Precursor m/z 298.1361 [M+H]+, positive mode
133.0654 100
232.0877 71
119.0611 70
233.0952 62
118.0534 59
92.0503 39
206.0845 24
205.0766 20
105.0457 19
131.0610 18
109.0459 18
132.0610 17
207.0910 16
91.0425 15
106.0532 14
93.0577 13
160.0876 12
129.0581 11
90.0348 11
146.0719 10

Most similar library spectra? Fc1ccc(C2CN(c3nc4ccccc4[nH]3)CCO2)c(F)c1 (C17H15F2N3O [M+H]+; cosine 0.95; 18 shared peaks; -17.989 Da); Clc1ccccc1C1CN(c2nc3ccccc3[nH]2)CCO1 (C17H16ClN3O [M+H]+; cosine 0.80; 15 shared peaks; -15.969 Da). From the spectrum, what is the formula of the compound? C17H16FN3O. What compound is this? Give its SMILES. Fc1ccccc1C1CN(c2nc3ccccc3[nH]2)CCO1. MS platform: Bruker timsTOF Pro 2. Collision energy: 60 eV. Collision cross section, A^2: 169.5.
